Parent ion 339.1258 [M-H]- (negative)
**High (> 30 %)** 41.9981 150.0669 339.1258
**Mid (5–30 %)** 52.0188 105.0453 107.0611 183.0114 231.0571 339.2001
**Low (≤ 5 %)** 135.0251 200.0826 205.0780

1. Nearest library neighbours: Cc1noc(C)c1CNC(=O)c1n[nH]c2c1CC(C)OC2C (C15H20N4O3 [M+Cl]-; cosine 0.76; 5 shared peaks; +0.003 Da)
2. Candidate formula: C18H17FN4O2
3. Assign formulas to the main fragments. 231.0571 C12H8FN2O2-; 205.0780 C11H10FN2O-; 150.0669 C7H8N3O-; 107.0611 C6H7N2-; 105.0453 C6H5N2-; 52.0188 C3H2N-; 41.9981 CNO-
4. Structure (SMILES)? c12c(C(=O)NCCc3coc(-c4ccc(F)cc4)n3)n[nH]c1CCC2
5. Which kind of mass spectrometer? Orbitrap ID-X
6. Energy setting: NCE 20/30/60 merged
